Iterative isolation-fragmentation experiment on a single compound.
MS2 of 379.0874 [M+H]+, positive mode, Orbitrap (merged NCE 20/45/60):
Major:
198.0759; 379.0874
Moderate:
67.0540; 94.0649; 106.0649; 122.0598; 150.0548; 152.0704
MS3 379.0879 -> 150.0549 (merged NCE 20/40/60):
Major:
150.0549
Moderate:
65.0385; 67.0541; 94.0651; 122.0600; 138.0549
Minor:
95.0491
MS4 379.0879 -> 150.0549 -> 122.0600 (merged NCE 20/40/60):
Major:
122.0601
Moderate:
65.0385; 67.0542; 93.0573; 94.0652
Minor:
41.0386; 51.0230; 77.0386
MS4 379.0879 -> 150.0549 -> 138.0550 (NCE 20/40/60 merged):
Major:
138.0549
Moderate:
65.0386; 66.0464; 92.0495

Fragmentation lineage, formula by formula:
C18H20ClN2O3S+ -(C10H12ClNOS)-> C8H8NO2+ -(CO)-> C7H8NO+
C18H20ClN2O3S+ -(C10H12ClNOS)-> C8H8NO2+ -(C)-> C7H8NO2+
- MolecularFormula: C18H19ClN2O3S
- Translate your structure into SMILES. O=C(c1coc(C2CCOCC2)n1)N1CCCSc2ccc(Cl)cc21
- Record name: 7-chloro-5-[2-(oxan-4-yl)-1,3-oxazole-4-carbonyl]-2,3,4,5-tetrahydro-1,5-benzothiazepine
